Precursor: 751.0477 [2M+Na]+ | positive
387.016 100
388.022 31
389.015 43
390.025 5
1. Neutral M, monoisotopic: 364.0285
2. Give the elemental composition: C16H13ClN2O4S
3. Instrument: Bruker timsTOF Pro 2
4. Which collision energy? 20/40/60 eV combined
5. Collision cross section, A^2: 257.2
